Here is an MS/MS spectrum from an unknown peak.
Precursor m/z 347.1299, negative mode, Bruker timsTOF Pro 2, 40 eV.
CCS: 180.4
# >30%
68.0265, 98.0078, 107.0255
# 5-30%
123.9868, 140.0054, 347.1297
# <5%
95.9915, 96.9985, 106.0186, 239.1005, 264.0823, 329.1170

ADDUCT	[M-H]-
FORMULA	C15H20N6O2S
SMILES	CC(C(=O)Nc1sccc1C(N)=O)N1CCCC1Cn1cncn1
